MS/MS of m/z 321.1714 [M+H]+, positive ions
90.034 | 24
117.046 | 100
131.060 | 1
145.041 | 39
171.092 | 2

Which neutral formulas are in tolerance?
C19H20N4O (+1.3 ppm), C19H28S2 (+2.8 ppm), C17H25N2O2P (-3.9 ppm), C11H24F4N4S (-5.2 ppm); 31 CHNOPSFCl formulas within 10 ppm
Formula:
C19H20N4O
Can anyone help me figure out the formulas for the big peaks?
145.041 C8H5N2O+; 117.046 C7H5N2+; 90.034 C6H4N+
Annotated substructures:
amide, aniline nitrogen, benzene ring, piperidine, imidazole
Please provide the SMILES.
C1CCCN(c2ccccc2NC(=O)c2ccc3[nH]cnc3c2)C1
MS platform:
Bruker timsTOF Pro 2
Energy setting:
60 eV
CCS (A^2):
178.3
